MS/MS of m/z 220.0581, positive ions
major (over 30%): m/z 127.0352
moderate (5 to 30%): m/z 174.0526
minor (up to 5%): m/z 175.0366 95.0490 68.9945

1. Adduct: [M+H]+
2. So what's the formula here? C9H8F3NO2
3. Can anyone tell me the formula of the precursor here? C9H9F3NO2+
4. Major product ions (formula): 174.0526 C8H7F3N+; 127.0352 C7H5F2+
5. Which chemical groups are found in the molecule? carboxylic acid, primary amine, benzene ring, trifluoromethyl
6. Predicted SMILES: NC(C(=O)O)c1ccc(C(F)(F)F)cc1
7. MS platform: Orbitrap ID-X
8. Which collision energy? NCE 60
